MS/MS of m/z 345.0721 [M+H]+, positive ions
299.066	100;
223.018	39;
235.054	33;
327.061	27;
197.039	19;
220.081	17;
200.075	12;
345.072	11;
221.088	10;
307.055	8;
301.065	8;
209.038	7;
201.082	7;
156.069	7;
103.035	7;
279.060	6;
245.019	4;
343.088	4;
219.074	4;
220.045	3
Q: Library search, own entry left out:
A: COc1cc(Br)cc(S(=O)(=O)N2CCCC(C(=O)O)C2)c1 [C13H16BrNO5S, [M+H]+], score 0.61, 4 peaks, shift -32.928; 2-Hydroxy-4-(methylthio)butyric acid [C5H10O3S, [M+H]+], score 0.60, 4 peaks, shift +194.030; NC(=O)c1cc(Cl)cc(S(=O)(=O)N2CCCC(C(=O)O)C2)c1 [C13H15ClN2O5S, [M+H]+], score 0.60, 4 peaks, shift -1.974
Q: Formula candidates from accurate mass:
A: C14H14F2N2O4S (+1.7 ppm), C17H13FN2O3S (+5.0 ppm), C11H18F2N2O4S2 (-8.1 ppm); 118 CHNOPSFCl formulas within 10 ppm
Q: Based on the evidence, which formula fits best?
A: C14H14F2N2O4S
Q: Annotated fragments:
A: 327.061 C14H13F2N2O3S+; 299.066 C13H13F2N2O2S+; 223.018 C9H7N2O3S+
Q: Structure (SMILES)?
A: c1(-c2ccc(S(C)(=O)=O)cc2)noc(C(F)(F)C2(O)CCC2)n1
Q: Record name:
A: 1-{difluoro[3-(4-methanesulfonylphenyl)-1,2,4-oxadiazol-5-yl]methyl}cyclobutan-1-ol
Q: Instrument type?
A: Bruker timsTOF Pro 2
Q: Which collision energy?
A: 20 eV
Q: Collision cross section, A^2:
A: 179.4
